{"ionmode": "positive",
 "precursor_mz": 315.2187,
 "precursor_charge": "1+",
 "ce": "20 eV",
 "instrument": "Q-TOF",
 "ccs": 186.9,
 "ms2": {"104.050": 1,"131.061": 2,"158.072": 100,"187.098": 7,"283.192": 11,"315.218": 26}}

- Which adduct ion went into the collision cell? [M+H]+
- Mass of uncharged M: 314.2107
- State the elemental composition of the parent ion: C18H27N4O+
- Formula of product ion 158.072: C9H8N3+
- Losses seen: CH4O (methanol) to 283.192
- What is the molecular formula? C18H26N4O
- What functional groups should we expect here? methoxy; secondary amine; benzene ring
- In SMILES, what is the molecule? COC(CNCc1ccc(-n2cncn2)cc1)C1CCCCC1
- Identify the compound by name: (2-cyclohexyl-2-methoxyethyl)({[4-(1H-1,2,4-triazol-1-yl)phenyl]methyl})amine
